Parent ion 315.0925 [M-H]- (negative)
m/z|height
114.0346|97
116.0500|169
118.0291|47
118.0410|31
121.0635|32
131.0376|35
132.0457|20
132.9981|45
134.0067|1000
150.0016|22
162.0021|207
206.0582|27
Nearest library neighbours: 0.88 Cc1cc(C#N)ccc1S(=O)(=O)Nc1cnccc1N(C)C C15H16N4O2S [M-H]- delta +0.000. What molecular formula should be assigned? C15H16N4O2S. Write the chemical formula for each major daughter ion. 162.0021 C8H4NOS-, 134.0067 C7H4NS-, 132.9981 C7H3NS-, 116.0500 C8H6N-, 114.0346 C8H4N-. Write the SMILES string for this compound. Cc1ccc(C#N)cc1S(=O)(=O)Nc1cccnc1N(C)C. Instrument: Bruker timsTOF Pro 2. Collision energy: 60 eV. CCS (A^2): 179.0.
